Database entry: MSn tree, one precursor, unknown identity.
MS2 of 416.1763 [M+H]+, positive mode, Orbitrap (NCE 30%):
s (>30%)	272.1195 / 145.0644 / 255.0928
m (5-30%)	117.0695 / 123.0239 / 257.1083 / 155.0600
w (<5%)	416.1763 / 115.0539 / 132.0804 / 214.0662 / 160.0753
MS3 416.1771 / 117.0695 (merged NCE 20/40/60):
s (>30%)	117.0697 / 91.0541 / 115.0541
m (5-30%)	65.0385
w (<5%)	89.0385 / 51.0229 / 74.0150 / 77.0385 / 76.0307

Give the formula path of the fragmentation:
C25H23FN3O2+, minus C16H14FN3O2 gives C9H9+
1. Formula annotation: C25H22FN3O2
2. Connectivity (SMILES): CC(=NNC(=O)C1CC1c1ccccc1)c1cccc(NC(=O)c2ccccc2F)c1
